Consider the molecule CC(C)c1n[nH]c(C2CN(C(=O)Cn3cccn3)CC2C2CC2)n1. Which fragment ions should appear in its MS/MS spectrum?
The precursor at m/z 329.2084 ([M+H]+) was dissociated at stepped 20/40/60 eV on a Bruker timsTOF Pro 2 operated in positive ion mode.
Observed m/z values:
329.2094 100
261.1719 6
233.1772 5
221.1767 27
192.1504 19
150.1031 4
112.0875 5
81.0455 15
